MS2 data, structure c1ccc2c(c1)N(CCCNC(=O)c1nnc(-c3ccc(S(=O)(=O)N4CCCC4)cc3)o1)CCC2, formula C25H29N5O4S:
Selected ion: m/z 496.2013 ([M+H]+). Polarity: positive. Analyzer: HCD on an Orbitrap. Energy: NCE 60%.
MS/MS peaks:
70.0650 17
133.0885 100
134.0963 13
146.0963 36
217.1337 60
278.0596 71
280.0753 20
335.0808 20
